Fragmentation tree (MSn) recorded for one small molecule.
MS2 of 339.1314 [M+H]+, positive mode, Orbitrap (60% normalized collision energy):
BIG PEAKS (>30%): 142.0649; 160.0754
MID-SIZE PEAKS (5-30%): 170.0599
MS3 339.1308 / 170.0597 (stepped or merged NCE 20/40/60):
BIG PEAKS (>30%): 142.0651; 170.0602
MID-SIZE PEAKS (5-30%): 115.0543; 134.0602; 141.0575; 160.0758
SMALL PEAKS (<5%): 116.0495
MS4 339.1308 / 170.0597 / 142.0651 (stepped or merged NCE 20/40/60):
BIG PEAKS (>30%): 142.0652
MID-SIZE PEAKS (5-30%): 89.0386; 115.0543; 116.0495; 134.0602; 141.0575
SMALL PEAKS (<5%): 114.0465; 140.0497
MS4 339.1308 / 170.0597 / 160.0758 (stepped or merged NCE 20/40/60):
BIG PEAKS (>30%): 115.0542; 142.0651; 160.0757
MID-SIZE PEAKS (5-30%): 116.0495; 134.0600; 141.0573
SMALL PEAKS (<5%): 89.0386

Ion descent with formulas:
C17H18F3N2O2+, minus C6H10F3NO gives C11H8NO+, minus CO gives C10H8N+
Formula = C17H17F3N2O2
Smiles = O=C(Cc1cccc2cccnc12)N1CCC(O)(C(F)(F)F)CC1
